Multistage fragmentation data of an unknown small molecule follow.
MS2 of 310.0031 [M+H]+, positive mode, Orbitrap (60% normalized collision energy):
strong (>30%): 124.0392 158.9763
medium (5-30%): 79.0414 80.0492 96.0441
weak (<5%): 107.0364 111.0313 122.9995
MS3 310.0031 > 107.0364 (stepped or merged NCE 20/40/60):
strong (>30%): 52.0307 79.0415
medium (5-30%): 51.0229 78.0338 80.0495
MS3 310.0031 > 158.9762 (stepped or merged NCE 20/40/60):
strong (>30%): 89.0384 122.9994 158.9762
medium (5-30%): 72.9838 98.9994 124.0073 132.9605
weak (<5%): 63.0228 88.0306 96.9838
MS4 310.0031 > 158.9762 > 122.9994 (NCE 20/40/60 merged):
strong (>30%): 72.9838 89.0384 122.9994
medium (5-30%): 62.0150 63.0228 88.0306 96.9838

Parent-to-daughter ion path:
C14H10Cl2NO3+ -(C8H5Cl2O2)-> C6H5NO+
C14H10Cl2NO3+ -(C7H5NO3)-> C7H5Cl2+ -(ClH)-> C7H4Cl+
Q: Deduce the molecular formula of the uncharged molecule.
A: C14H9Cl2NO3
Q: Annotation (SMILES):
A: O=C(COC(=O)c1ccncc1)c1ccc(Cl)c(Cl)c1
